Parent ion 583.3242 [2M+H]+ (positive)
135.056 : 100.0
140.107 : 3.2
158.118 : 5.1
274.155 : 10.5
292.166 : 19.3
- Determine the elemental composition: C15H21N3O3
- Formula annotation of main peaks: 292.166 C15H22N3O3+, 274.155 C15H20N3O2+, 135.056 C7H7N2O+
- What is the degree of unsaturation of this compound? 7
- Structure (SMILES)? O=C(O)CCC1CCCN(C(=O)c2cc(C3CC3)[nH]n2)C1
- Which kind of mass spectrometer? Bruker timsTOF Pro 2
- Energy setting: 60 eV
- CCS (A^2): 233.8
